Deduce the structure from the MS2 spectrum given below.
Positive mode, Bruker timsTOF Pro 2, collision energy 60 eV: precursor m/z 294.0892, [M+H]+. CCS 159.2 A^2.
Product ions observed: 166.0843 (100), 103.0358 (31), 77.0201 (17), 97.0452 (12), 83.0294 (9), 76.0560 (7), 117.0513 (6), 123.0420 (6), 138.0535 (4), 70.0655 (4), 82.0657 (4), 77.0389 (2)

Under [M+H]+, neutral M equals 294.0892 - 1.0073 = 293.0819 Da.
Accurate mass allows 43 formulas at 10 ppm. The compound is C11H14F3N3OS (+3.3 ppm, 5 rings plus double bonds).
Which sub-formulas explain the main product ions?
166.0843 C7H11F3N+, loss of C4H4N2OS
103.0358 C5H5F2+, loss of C6H10FN3OS
97.0452 C6H6F+, loss of C5H9F2N3OS
83.0294 C5H4F+, loss of C6H11F2N3OS
77.0201 C3H3F2+, loss of C8H12FN3OS
Cleavage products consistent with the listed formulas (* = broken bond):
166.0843 *CN1CCCC(C(F)(F)F)C1
Identified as O=C(CN1CCCC(C(F)(F)F)C1)Nc1nccs1 (molecular formula C11H14F3N3OS).
